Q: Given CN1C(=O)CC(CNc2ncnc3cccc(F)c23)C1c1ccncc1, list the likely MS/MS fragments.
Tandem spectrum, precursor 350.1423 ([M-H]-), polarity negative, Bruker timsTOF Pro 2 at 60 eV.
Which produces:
102.034: 70
110.042: 27
115.030: 145
117.045: 21
129.046: 115
135.035: 999
155.048: 22
158.048: 21
160.032: 30
162.047: 877
